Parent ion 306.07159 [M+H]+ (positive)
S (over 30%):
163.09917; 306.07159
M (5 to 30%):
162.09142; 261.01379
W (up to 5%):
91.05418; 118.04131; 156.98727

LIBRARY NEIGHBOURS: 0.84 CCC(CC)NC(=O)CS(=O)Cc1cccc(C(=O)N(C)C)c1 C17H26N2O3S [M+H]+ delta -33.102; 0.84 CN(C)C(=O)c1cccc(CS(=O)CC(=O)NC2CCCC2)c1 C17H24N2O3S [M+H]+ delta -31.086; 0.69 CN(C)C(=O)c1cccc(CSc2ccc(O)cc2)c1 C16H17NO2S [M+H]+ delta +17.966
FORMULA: C16H16ClNOS
FRAGMENTS: 261.01379 C14H10ClOS+, 163.09917 C10H13NO+, 162.09142 C10H12NO+
SMILES: CCNC(=O)c1ccc(CSc2ccc(Cl)cc2)cc1
INSTRUMENT: Orbitrap ID-X
COLLISION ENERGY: NCE 20
